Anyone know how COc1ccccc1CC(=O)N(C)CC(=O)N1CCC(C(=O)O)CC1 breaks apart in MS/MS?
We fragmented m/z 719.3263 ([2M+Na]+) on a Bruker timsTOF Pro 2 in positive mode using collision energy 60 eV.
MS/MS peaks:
+++ (above 30% of base peak): 371.1575 [C18H24N2NaO5+]. ++ (5-30%): 220.0970 [C12H14NO3+]. + (below 5%): 242.0812 [C14H12NO3+] 221.0954.
